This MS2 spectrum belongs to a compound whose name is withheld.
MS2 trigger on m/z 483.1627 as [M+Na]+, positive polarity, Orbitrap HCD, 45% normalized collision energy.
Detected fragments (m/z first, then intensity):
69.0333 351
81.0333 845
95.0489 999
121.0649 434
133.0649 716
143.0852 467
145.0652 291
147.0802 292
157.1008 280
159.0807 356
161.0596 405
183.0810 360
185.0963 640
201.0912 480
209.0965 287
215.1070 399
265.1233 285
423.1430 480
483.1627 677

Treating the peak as [M+Na]+ leaves a neutral of 483.1627 - 22.9892 = 460.1735 Da.
Tolerance 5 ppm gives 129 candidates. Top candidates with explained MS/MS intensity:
C20H24F4N4O4 +0.2 ppm, 100%
C24H28O9 +0.3 ppm, 100%
C19H25N8O4P -0.3 ppm, 100%
C20H25ClN8O3 -0.7 ppm, 100%
Parsimony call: C24H28O9 (+0.3 ppm, RDBE 11) beats C20H24F4N4O4, which covers the fragments equally but needs more heteroatom kinds.
Diagnostic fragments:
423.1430 C24H23O7+, loss of H5NaO2
201.0912 C13H13O2+, loss of C11H15NaO7
185.0963 C13H13O+, loss of C11H15NaO8
133.0649 C9H9O+, loss of C15H19NaO8
121.0649 C8H9O+, loss of C16H19NaO8
95.0489 C6H7O+, loss of C18H21NaO8
81.0333 C5H5O+, loss of C19H23NaO8
Fragment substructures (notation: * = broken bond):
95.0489 *CC(*)c1ccoc1
81.0333 *C(*)c1ccoc1
Natural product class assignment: Terpenoids > Diterpenoids
Exam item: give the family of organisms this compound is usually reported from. Lamiaceae
Answer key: Teucryeminone (C24H28O9); SMILES o1ccc(C2CC3(C(=O)O2)C(C)CC(=O)C2(COC(C)=O)C3CCC(OC(C)=O)C23CO3)c1
